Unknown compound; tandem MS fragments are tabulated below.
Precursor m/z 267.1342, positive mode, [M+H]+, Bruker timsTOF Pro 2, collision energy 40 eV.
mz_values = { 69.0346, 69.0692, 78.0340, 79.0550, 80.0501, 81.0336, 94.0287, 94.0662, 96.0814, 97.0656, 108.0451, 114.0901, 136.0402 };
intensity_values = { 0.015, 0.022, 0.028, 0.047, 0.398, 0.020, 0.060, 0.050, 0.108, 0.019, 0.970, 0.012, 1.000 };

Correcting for [M+H]+, the parent compound comes out at 267.1342 - 1.0073 = 266.1269 Da.
A 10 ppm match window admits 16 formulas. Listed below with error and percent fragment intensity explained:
C13H18N2O4 +1.0 ppm, 100%
C10H19FN2O5 -3.3 ppm, 96%
C14H14N6 -4.0 ppm, 27%
C7H19N6O3P +4.9 ppm, 25%
C11H15FN6O -8.3 ppm, 64%
With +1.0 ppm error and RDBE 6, C13H18N2O4 fits the fragments better than the alternatives.
MS2 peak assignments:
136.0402 C7H6NO2+, loss of C6H13NO2
108.0451 C6H6NO+, loss of C7H13NO3
96.0814 C6H10N+, loss of C7H9NO4
94.0662 C6H8N+, loss of C7H11NO4
94.0287 C5H4NO+, loss of C8H15NO3
80.0501 C5H6N+, loss of C8H13NO4
79.0550 C6H7+, loss of C7H12N2O4
Annotated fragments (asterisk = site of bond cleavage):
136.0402 *C(=O)c1ncoc1C1CC1
108.0451 *c1ncoc1C1CC1
Output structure CC1(CO)CC(O)CN1C(=O)c1ncoc1C1CC1, formula C13H18N2O4.
